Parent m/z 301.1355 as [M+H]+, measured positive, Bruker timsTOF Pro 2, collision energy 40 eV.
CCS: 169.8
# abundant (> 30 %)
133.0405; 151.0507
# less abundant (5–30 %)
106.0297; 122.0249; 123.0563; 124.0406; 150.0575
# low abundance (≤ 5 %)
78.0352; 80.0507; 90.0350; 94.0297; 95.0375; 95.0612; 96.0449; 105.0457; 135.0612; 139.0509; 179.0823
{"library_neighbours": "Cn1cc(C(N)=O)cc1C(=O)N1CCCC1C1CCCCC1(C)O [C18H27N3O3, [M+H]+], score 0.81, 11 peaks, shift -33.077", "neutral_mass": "300.1274", "formula": "C17H17FN2O2", "fragments": "151.0507 C7H7N2O2+; 124.0406 C6H6NO2+; 122.0249 C6H4NO2+", "smiles": "CCOc1ccc(C(=O)N2CCC2c2ccc(F)cc2)cn1"}
